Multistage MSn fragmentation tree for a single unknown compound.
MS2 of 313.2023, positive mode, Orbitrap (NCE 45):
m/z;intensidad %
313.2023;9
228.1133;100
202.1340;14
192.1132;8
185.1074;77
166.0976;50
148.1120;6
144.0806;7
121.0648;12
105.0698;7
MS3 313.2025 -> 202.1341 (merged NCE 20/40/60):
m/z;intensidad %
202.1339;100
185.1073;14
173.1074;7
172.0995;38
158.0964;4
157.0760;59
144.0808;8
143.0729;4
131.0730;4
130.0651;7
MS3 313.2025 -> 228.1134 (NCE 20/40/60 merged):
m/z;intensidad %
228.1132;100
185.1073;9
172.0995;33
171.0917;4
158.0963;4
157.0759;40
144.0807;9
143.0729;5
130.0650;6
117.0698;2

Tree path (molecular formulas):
C18H25N4O+ -(C6H9NO)-> C12H16N3+
C18H25N4O+ -(C5H11N)-> C13H14N3O+
What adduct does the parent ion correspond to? [M+H]+
Empirical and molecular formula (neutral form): C18H24N4O
SMILES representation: Cn1nccc1-c1ccc(CCNC(=O)NC2CCCC2)cc1
